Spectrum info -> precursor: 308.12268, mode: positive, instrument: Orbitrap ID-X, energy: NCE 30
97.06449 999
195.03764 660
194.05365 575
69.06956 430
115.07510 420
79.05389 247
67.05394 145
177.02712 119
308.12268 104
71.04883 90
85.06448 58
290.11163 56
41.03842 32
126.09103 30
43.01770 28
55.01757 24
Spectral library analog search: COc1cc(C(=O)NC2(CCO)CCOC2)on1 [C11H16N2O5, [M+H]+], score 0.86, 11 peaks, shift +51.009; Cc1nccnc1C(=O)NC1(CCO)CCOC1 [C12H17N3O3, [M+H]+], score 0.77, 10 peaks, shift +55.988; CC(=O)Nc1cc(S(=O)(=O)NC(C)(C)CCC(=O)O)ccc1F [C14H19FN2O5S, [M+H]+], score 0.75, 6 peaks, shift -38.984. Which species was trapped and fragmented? [M+H]+. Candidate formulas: C12H16F3N3O3 (+3.3 ppm), C9H21Cl2F2N5 (+3.9 ppm), C14H17N3O5 (-4.6 ppm), C10H13F4N7 (-4.7 ppm); 19 CHNOPSFCl formulas within 5 ppm. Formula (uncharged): C12H16F3N3O3. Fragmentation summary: 194.05365 C6H7F3N3O+, 97.06449 C6H9O+, 69.06956 C5H9+. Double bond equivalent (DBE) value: 5. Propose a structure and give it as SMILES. Cc1c(C(=O)NC2(CCO)CCOC2)n[nH]c1C(F)(F)F.
